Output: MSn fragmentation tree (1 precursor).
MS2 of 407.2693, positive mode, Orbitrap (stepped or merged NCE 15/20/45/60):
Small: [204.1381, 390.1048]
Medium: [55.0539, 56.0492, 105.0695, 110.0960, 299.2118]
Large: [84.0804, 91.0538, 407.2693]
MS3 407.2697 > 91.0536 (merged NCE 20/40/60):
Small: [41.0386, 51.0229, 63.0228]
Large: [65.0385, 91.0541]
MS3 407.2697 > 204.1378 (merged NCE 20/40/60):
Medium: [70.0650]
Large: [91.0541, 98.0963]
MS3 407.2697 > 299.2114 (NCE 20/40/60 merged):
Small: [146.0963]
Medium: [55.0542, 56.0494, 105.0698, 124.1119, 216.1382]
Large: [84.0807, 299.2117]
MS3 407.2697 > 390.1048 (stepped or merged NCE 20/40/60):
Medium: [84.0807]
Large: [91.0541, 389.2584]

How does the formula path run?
C26H35N2O2+ -(C19H28N2O2)-> C7H7+
C26H35N2O2+ -(C13H17NO)-> C13H18NO+
C26H35N2O2+ -(C7H8O)-> C19H27N2O+
Question: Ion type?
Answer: [M+H]+
Question: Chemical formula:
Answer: C26H34N2O2
Question: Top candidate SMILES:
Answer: Cc1cccc(CC(=O)N2CCC(N3CCCC3COCc3ccccc3)CC2)c1
